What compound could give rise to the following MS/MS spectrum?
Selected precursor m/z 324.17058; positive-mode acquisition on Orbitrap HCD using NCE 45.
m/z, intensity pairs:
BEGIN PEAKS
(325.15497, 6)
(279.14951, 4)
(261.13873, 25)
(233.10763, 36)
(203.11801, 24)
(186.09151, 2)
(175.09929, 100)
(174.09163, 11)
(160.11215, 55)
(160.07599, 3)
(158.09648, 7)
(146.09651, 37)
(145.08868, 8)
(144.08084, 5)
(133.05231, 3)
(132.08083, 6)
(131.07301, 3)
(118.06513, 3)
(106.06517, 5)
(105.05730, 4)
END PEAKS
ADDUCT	[M+H]+
FORMULA	C19H21N3O2
SMILES	Cc1ccc(NC2CCCN(c3ccccc3)C2=O)cc1C(N)=O
